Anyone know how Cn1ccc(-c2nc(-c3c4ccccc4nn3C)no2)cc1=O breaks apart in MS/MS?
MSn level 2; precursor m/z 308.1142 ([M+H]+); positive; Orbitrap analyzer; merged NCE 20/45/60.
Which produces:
0-5% at m/z 141.0419; 53.0383; 144.0554; 65.0383; 84.0440; 144.0681.
5-30% at m/z 126.0546; 109.0519; 42.0337; 67.0175; 96.0441 [C5H6NO+]; 117.0571; 108.0441 [C6H6NO+]; 92.0492 [C6H6N+]; 89.0383; 143.0602.
30-100% at m/z 308.1145 [C16H14N5O2+]; 136.0390; 80.0492 [C5H6N+]; 174.0663.
